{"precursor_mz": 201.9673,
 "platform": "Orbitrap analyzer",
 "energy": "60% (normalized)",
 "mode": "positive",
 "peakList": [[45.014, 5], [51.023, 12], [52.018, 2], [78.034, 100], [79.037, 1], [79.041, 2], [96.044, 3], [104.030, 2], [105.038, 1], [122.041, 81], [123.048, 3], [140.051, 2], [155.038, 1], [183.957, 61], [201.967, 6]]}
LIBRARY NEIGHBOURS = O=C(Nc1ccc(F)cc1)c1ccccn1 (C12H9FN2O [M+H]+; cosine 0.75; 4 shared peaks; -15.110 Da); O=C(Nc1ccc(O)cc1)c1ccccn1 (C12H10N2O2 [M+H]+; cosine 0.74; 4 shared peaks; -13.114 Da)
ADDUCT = [M+H]+
FORMULA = C5H5BBrNO2
FRAGMENTS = 183.957 C5H4BBrNO+, 122.041 C5H5BNO2+, 78.034 C5H4N+, 45.014 BH2O2+
CLASS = Organoheterocyclic compounds > Pyridines and derivatives > Halopyridines
SMILES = c1cc(B(O)O)cnc1Br
